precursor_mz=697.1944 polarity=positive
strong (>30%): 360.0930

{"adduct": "[2M+Na]+", "neutral_mass": "337.1038", "formula": "C16H14F3N3O2", "instrument": "Bruker timsTOF Pro 2", "collision_energy": "20/40/60 eV combined", "ccs": "257.4"}
